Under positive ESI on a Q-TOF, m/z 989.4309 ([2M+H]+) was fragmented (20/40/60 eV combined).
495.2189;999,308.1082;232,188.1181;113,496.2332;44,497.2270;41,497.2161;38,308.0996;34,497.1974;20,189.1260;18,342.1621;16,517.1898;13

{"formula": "C25H30N6O3S", "smiles": "CCn1c(CCC(=O)Nc2cc(C)nn2Cc2ccccc2)nc2cc(S(=O)(=O)N(C)C)ccc21", "name": "N-(1-benzyl-3-methyl-1H-pyrazol-5-yl)-3-[5-(dimethylsulfamoyl)-1-ethyl-1H-1,3-benzodiazol-2-yl]propanamide"}
